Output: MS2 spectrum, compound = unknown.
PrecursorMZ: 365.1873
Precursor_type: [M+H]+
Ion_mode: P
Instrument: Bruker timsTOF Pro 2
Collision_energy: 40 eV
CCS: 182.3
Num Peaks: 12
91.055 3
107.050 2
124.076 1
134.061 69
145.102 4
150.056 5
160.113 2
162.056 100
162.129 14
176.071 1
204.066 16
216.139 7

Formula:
C22H24N2O3
Structure, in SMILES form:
C(CC(=O)N1CCCC1Cc1ccccc1)N1C(=O)COc2ccccc21
